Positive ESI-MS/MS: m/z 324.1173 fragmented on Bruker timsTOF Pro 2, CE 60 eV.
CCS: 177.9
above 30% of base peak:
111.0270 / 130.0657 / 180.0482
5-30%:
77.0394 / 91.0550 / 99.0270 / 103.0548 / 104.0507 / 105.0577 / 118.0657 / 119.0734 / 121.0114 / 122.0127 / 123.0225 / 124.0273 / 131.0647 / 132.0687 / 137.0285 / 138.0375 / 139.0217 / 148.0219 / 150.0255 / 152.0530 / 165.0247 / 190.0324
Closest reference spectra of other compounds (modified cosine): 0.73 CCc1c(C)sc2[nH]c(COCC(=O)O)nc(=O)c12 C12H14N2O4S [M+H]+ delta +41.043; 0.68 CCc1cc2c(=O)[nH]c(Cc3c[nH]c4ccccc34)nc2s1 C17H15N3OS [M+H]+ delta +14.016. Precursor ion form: [M+H]+. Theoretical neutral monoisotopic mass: 323.1092. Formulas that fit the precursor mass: C10H19ClFN7S (+1.6 ppm), C18H17N3OS (+2.4 ppm), C20H15F2NO (-6.6 ppm), C10H16ClF2N7O (+8.5 ppm); 54 CHNOPSFCl formulas within 10 ppm. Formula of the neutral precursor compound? C18H17N3OS. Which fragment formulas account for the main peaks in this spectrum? 190.0324 C10H8NOS+, 150.0255 C7H6N2S+, 130.0657 C9H8N+, 118.0657 C8H8N+, 77.0394 C6H5+. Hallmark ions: 130.0657 = indolylmethyl (quinolinium); 77.0394 = phenyl. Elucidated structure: CCc1c(C)sc2nc(Cc3c[nH]c4ccccc34)[nH]c(=O)c12.
